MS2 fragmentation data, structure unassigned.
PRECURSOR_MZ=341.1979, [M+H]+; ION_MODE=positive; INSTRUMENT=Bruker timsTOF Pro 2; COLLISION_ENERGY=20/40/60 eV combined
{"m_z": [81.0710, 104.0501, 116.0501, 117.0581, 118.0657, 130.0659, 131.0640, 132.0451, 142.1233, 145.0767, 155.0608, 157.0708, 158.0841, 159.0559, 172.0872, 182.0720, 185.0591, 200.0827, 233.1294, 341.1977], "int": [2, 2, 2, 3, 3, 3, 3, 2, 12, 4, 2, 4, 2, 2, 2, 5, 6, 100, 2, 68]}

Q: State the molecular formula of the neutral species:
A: C19H24N4O2
Q: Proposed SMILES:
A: C1CC2(C1)COCCN(C(=O)Nc1cnn(C)c1-c1ccccc1)C2
